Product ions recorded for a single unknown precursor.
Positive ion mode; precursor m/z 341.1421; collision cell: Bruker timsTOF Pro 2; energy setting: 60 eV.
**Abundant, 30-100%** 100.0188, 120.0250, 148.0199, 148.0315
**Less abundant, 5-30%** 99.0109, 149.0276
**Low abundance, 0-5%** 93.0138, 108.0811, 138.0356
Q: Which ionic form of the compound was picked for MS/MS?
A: [M+H]+
Q: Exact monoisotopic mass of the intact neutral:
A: 340.1336
Q: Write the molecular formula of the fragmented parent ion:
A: C18H18FN4O2+
Q: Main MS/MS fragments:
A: 148.0199 C8H3FNO+, 138.0356 C7H5FNO+, 120.0250 C7H3FN+, 93.0138 C6H2F+
Q: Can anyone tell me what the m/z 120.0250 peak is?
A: C7H3FN+
Q: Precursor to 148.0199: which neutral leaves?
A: C10H15N3O
Q: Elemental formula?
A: C18H17FN4O2
Q: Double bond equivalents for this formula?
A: 12
Q: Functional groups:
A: amide; nitrile; benzene ring; pyrrolidine; aryl fluoride
Q: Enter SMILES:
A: Cc1nnc(C23CCCC2CN(C(=O)c2ccc(F)c(C#N)c2)C3)o1
